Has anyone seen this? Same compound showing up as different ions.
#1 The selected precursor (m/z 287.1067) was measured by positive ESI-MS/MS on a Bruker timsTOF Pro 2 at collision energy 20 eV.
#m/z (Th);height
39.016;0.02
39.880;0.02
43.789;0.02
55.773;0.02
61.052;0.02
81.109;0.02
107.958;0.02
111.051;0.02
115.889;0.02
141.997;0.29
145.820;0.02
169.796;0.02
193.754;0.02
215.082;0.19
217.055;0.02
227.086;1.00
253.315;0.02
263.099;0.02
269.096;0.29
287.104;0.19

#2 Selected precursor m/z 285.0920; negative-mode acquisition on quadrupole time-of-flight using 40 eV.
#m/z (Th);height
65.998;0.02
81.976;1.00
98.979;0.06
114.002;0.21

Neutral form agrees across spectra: 286.0994 from 287.1067 as [M+H]+, 286.0993 from 285.0920 as [M-H]-.
formula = C12H18N2O4S
fragments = from the [M+H]+ precursor, 269.096 C12H17N2O3S+; 227.086 C10H15N2O2S+; 141.997 C5H4NO2S+
smiles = COc1cc(C(=O)N(CCC(=O)O)CC(C)C)sn1
